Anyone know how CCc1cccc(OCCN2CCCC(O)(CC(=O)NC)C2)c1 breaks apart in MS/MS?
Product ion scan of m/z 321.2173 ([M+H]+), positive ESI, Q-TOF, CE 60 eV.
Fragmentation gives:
Product m/z,Relative intensity
95.073,100
108.081,60
94.065,54
96.081,53
80.050,51
122.097,48
77.039,25
121.065,23
79.054,22
82.065,20
103.055,18
91.054,14
105.070,13
93.070,11
81.070,9
110.097,8
Ion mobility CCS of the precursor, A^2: 180.9
